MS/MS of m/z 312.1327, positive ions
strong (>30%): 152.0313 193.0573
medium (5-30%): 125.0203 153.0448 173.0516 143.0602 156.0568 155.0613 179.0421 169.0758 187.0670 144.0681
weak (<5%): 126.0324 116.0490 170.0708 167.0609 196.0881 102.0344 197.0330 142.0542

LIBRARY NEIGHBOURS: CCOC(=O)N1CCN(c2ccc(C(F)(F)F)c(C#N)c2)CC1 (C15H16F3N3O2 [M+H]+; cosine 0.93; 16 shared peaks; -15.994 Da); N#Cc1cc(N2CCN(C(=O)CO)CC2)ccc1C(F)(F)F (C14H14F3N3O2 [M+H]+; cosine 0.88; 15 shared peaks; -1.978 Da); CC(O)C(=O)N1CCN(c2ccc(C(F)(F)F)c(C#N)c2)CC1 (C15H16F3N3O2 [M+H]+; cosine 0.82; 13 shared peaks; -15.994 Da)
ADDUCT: [M+H]+
FORMULA: C15H16F3N3O
PRECURSOR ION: C15H17F3N3O+
FRAGMENTS: 193.0573 C10H7F2N2+, 187.0670 C11H8FN2+, 169.0758 C11H9N2+, 144.0681 C9H8N2+, 143.0602 C9H7N2+
SMILES: CCC(=O)N1CCN(c2ccc(C#N)cc2C(F)(F)F)CC1
INSTRUMENT: Bruker timsTOF Pro 2
COLLISION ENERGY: 60 eV
CCS: 171.5
